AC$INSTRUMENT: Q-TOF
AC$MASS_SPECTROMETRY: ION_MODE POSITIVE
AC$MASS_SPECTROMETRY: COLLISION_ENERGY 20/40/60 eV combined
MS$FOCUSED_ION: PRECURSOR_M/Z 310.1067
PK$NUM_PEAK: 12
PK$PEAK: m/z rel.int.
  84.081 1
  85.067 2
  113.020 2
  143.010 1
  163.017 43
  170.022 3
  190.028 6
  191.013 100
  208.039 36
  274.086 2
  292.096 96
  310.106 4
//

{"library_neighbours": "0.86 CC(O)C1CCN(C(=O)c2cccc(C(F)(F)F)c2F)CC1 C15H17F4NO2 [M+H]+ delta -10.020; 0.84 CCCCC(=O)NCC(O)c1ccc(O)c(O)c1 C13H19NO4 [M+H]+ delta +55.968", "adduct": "[M+H]+", "neutral_mass": "309.0988", "formula": "C13H15F4NO3", "precursor_ion": "C13H16F4NO3+", "fragments": "292.096 C13H14F4NO2+; 190.028 C8H4F4N+; 163.017 C7H3F4+", "smiles": "CCC(CO)(CO)NC(=O)c1cc(C(F)(F)F)ccc1F"}
